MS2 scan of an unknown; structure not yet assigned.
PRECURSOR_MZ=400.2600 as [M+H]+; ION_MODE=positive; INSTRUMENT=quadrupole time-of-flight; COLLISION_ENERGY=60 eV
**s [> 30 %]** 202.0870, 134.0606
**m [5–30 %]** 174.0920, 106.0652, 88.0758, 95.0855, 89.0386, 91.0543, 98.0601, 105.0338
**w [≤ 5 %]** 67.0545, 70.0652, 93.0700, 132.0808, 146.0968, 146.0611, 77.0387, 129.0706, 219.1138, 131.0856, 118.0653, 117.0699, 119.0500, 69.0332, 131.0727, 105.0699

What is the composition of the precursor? C23H34N3O3+
Assignment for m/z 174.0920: C11H12NO+
Molecular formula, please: C23H33N3O3
What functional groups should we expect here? amide, lactam, tertiary amine, benzene ring, morpholine
Best-matching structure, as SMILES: O=C(NCC1(N2CCOCC2)CCCCC1)c1ccc(CN2CCCC2=O)cc1
